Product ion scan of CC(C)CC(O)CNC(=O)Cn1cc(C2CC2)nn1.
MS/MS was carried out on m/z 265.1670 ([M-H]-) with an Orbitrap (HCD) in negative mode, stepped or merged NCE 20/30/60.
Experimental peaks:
40.0188	3	C2H2N-
41.9982	40	CNO-
66.0344	7	C4H4N-
72.0453	4	C3H6NO-
94.0659	6	C6H8N-
108.0324	2	C5H4N2O-
108.0563	14	C5H6N3-
121.0405	3	C6H5N2O-
121.0767	3
122.0722	2	C6H8N3-
123.0562	15
137.0718	17
142.0873	33	C7H12NO2-
149.0719	3
151.0876	12
171.1137	7
265.1670	100	C13H21N4O2-
